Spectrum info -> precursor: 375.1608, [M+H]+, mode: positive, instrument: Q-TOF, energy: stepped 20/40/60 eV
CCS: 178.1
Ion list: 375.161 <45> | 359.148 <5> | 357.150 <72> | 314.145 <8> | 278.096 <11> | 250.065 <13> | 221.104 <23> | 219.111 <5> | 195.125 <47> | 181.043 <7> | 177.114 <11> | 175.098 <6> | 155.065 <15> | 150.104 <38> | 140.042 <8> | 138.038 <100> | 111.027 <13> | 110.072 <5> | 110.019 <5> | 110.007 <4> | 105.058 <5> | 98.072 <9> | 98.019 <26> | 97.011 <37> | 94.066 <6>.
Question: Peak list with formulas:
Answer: 357.150 C17H21N6OS+, 250.065 C11H12N3O2S+, 221.104 C10H13N4O2+, 195.125 C9H15N4O+, 177.114 C9H13N4+, 155.065 C7H11N2S+, 150.104 C8H12N3+, 138.038 C7H8NS+
Question: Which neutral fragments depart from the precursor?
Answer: H2O (water) to 357.150
Question: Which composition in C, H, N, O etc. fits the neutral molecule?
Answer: C17H22N6O2S
Question: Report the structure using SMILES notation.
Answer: C1CC1c1csc(CNC(=O)NC2CCCN(c3ccn(C)n3)C2=O)n1
